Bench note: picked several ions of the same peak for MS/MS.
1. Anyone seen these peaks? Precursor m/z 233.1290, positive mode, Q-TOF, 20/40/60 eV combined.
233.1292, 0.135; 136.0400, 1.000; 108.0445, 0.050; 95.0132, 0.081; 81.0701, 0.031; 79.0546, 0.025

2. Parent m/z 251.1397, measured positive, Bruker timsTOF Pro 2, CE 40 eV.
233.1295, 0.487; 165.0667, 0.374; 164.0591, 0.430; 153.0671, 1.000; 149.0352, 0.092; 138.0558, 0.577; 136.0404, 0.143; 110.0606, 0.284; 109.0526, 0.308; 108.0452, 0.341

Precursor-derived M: 250.1323 from 233.1290 as [M+H-H2O]+; 250.1324 from 251.1397 as [M+H]+.
FORMULA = C13H18N2O3
FRAGMENTS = from the [M+H-H2O]+ precursor, 136.0400 C7H6NO2+; 108.0445 C6H6NO+; 95.0132 C5H3O2+; 81.0701 C6H9+
SMILES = n1(C)cc(C(=O)NCC2(O)CCCC2)ccc1=O
